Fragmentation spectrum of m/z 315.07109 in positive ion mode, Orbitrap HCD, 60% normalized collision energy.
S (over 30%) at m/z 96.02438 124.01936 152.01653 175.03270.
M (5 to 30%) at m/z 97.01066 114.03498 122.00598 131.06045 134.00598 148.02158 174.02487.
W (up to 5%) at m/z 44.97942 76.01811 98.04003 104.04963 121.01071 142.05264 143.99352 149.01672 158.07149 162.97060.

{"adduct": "[M+H]+", "formula": "C15H11FN4OS", "precursor_ion": "C15H12FN4OS+", "smiles": "O=C(NCc1nccnc1-c1ccsc1)c1cncc(F)c1"}
